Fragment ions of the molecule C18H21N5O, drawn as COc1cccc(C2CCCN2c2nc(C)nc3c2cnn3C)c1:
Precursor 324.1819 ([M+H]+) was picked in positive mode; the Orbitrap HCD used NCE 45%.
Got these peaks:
161.0961;100 (C11H13O+),
91.0542;38 (C7H7+),
176.0932;30 (C8H10N5+),
146.0727;29 (C10H10O+),
119.0491;20 (C8H7O+),
107.0491;16 (C7H7O+),
164.0931;13 (C7H10N5+),
129.0699;13 (C10H9+),
121.0648;11 (C8H9O+),
324.1822;11 (C18H22N5O+),
105.0698;11 (C8H9+),
177.1010;8 (C8H11N5+),
131.0855;7 (C10H11+),
133.0649;7 (C9H9O+),
147.0666;5 (C7H7N4+),
216.1248;4 (C11H14N5+)
